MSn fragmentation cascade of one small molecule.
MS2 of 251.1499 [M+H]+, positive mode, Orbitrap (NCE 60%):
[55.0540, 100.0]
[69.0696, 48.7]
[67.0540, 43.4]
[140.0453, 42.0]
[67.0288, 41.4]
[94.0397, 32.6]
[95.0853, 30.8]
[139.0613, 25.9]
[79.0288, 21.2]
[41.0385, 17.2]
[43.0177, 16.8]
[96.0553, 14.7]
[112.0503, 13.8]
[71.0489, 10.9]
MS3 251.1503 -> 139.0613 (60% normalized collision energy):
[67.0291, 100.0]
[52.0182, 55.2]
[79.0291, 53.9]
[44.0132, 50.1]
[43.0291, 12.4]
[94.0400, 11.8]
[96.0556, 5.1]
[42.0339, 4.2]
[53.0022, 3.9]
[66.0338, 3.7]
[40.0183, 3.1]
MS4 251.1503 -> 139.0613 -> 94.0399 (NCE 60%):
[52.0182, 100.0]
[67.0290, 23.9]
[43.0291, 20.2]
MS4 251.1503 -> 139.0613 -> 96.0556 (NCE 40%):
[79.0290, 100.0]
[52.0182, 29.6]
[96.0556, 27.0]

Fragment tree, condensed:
C12H19N4O2+ -(C7H12O)-> C5H7N4O+ -(CH3NO)-> C4H4N3+
C12H19N4O2+ -(C7H12O)-> C5H7N4O+ -(CHNO)-> C4H6N3+
{"formula": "C12H18N4O2", "smiles": "O1CCC(C(C)Nc2ccc(C(N)=O)nn2)CC1"}
